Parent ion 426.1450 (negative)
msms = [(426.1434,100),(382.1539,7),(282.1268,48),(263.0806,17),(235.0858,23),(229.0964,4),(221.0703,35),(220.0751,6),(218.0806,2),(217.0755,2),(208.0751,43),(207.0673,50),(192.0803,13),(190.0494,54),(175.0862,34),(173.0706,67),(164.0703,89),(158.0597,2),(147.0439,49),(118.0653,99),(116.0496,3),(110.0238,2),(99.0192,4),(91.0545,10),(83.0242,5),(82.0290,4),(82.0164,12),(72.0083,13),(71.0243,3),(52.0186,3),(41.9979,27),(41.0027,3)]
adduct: [M-H]-
formula: C25H21N3O4
smiles: O=C(Cn1nc(-c2ccc3ccccc3c2)ccc1=O)NC(Cc1ccccc1)C(=O)O
instrument: Orbitrap ID-X
collision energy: stepped or merged NCE 20/30/60
